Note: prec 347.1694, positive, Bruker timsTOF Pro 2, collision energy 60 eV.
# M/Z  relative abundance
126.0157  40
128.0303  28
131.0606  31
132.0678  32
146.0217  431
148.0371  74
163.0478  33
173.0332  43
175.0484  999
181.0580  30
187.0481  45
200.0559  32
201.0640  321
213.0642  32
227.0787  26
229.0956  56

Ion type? [M+H]+. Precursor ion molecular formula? C15H22F3N4O2+. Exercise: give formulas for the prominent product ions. 201.0640 C9H8F3N2+; 175.0484 C7H6F3N2+; 146.0217 C6H3F3N+. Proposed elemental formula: C15H21F3N4O2. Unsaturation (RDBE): 6. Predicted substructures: alcohol, aniline nitrogen, urea, pyridine, piperidine, trifluoromethyl. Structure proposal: CC(CO)NC(=O)NC1CCN(c2ccc(C(F)(F)F)cn2)CC1.
